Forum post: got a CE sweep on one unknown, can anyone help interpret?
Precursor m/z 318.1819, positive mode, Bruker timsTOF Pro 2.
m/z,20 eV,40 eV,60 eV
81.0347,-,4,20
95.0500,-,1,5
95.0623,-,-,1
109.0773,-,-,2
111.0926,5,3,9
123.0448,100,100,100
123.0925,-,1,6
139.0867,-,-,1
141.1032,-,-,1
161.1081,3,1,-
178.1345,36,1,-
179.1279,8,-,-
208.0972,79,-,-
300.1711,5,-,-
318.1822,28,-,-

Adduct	[M+H]+
Fragments	208.0972 C11H14NO3+; 178.1345 C10H16N3+; 123.0448 C7H7O2+; 81.0347 C5H5O+
Formula	C17H23N3O3
Smiles	Cn1nc(C)c(C2OCCC2NC(=O)c2cc(C)oc2C)c1C
